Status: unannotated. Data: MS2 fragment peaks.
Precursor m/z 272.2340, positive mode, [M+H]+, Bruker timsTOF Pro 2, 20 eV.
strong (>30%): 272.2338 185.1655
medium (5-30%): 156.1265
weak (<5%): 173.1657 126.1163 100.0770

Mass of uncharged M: 271.2260. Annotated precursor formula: C14H30N3O2+. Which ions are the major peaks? 185.1655 C10H21N2O+; 156.1265 C8H16N2O+. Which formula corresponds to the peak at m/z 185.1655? C10H21N2O+. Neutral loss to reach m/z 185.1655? C4H9NO. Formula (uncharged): C14H29N3O2. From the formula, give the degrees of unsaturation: 2. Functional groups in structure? amide; methoxy; tertiary amine; piperazine. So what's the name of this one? 3-[3-ethyl-4-(2-methoxyethyl)piperazin-1-yl]-N,N-dimethylpropanamide. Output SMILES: N(C)(C)C(=O)CCN1CCN(CCOC)C(CC)C1.
